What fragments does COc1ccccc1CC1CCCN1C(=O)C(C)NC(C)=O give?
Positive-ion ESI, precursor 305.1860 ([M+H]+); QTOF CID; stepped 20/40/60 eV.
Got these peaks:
192.1388 100 C12H18NO+
121.0650 32 C8H9O+
91.0544 20 C7H7+
175.1120 6 C12H15O+
147.0806 3 C10H11O+
86.0604 3 C4H8NO+
93.0701 3 C7H9+
